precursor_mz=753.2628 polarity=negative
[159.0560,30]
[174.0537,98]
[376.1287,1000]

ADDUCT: [2M-H]-
NEUTRAL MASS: 377.1351
FORMULA: C19H18F3N3O2
SMILES: Cc1[nH]c(=O)c(C#N)c(C)c1CCC(=O)N(CC(F)F)c1ccccc1F
NAME: 3-(5-cyano-2,4-dimethyl-6-oxo-1,6-dihydropyridin-3-yl)-N-(2,2-difluoroethyl)-N-(2-fluorophenyl)propanamide
INSTRUMENT: Bruker timsTOF Pro 2
COLLISION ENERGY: stepped 20/40/60 eV
CCS: 250.2
